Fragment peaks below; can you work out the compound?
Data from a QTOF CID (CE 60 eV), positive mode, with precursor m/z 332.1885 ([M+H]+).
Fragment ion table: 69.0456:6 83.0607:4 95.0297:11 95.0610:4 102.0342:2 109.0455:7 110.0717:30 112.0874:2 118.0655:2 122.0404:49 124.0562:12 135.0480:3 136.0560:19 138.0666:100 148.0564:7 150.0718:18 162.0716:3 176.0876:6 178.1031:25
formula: C17H22FN5O
smiles: Cc1cc(NC(=O)NC2CCCN(c3ccccc3F)C2)nn1C
